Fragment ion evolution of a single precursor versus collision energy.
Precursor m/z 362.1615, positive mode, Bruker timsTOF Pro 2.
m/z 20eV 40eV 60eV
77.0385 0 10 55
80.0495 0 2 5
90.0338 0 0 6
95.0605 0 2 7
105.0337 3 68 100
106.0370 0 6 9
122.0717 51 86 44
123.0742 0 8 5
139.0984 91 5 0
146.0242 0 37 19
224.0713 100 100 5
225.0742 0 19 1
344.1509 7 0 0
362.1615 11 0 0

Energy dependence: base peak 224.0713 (C14H10NO2+) at low CE -> 105.0337 (C7H5O+) at high CE.
1. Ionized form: [M+H]+
2. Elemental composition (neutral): C20H19N5O2
3. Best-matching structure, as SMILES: c1(NC(=O)c2ccccc2)ccccc1C(=O)NCCNc1ncccn1
